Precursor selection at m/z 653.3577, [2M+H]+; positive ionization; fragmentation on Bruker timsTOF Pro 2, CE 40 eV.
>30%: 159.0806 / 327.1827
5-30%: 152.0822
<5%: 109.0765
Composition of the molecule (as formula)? C18H22N4O2
Main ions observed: 327.1827 C18H23N4O2+; 159.0806 C11H11O+; 152.0822 C7H10N3O+; 109.0765 C6H9N2+
Give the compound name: 3-[(1,3-dimethyl-1H-pyrazol-5-yl)methyl]-1-[(1R)-1-(3-methyl-1-benzofuran-2-yl)ethyl]urea
What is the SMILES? Cc1cc(CNC(=O)NC(C)c2oc3ccccc3c2C)n(C)n1
